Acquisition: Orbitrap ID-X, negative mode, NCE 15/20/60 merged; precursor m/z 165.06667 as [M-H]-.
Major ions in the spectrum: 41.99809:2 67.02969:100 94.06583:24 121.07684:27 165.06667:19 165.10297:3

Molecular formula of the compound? C8H10N2O2. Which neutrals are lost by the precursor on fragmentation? CO2 (carbon dioxide) to 121.07684. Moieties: carboxylic acid; pyrazole. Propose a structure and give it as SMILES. O=C(O)c1ccnn1CC1CC1.
